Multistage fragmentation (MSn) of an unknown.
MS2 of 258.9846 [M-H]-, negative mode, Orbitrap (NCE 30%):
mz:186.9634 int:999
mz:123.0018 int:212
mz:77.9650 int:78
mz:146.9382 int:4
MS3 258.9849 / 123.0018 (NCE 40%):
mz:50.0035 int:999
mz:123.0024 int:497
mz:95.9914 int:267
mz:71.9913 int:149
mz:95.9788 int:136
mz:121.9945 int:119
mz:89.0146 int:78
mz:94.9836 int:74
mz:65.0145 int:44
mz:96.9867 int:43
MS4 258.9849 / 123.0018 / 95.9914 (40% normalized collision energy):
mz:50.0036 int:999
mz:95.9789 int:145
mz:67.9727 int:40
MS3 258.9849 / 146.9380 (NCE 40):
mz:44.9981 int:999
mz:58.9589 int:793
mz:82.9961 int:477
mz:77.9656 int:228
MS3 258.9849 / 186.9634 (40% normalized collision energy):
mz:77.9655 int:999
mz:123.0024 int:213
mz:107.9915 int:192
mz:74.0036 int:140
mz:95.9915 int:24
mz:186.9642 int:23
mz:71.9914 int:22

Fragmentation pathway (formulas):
C8H7N2O4S2-, minus C3H4O2 gives C5H3N2O2S2-
1. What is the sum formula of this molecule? C8H8N2O4S2
2. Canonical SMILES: N#Cc1sccc1S(=O)(=O)NCCC(=O)O
